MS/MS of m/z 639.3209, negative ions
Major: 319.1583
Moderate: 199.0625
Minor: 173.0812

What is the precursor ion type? [2M-H]-. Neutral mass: 320.1637. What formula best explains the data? C19H20N4O. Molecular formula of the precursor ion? C38H39N8O2-. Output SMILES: CCc1ccc(CC(=O)Nc2cccc(-c3n[nH]c(C)n3)c2)cc1. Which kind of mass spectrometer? Bruker timsTOF Pro 2. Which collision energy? 20/40/60 eV combined. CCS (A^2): 250.2.
